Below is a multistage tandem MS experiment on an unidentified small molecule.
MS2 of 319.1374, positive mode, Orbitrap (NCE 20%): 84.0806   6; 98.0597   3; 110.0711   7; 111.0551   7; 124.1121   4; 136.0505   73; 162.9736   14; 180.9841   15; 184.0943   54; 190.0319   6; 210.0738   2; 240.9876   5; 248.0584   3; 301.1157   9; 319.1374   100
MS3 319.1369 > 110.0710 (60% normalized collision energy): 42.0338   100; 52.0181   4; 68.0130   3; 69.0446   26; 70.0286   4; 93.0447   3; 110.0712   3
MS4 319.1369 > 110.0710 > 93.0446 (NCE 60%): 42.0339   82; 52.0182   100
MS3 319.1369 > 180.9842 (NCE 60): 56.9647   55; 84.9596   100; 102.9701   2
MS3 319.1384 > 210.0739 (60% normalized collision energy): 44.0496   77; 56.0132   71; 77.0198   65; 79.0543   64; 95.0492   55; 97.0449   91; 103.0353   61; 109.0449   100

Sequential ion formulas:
C13H18F3N4O2+ -(C8H10F3NO2)-> C5H8N3+ -(H3N)-> C5H5N2+
C13H18F3N4O2+ -(C5H7N3)-> C8H11F3NO2+
Adduct	[M+H]+
Formula	C13H17F3N4O2
Smiles	FC(F)(F)C1(O)CCCN(C(=O)Nc2ccnc(C)n2)CC1
Name	4-hydroxy-N-(2-methylpyrimidin-4-yl)-4-(trifluoromethyl)azepane-1-carboxamide
